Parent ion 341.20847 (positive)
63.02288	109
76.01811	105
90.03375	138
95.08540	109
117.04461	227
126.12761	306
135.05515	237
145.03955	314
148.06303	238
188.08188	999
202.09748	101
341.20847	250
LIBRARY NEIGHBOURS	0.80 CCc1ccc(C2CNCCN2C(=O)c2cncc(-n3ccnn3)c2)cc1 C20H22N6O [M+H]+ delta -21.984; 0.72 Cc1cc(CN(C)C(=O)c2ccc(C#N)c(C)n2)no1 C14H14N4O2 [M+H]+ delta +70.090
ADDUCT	[M+H]+
NEUTRAL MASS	340.2012
FORMULA	C18H24N6O
GROUPS	amide; tertiary amine; pyridine; piperazine
SMILES	CN1CCN(C(=O)c2cncc(-n3ccnn3)c2)C2(CCCCC2)C1
INSTRUMENT	Orbitrap ID-X, MSn scans merged into one pseudo-MS2
COLLISION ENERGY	merged NCE 20/30/40/60
